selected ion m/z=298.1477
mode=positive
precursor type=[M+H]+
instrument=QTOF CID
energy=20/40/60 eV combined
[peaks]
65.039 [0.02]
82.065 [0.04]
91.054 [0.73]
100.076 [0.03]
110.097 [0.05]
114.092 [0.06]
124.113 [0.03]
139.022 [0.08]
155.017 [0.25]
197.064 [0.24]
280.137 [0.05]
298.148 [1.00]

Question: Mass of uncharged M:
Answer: 297.1399
Question: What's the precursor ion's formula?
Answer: C15H24NO3S+
Question: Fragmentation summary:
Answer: 197.064 C10H13O2S+; 155.017 C7H7O2S+; 139.022 C7H7OS+; 114.092 C6H12NO+; 91.054 C7H7+
Question: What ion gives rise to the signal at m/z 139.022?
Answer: C7H7OS+
Question: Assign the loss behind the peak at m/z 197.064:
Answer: C5H11NO
Question: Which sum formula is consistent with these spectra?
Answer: C15H23NO3S
Question: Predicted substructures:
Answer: alcohol, tertiary amine, benzene ring, pyrrolidine
Question: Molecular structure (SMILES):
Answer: Cc1ccc(S(=O)(=O)CCCN2CC(O)CC2C)cc1
Question: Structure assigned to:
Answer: 5-methyl-1-[3-(4-methylbenzenesulfonyl)propyl]pyrrolidin-3-ol
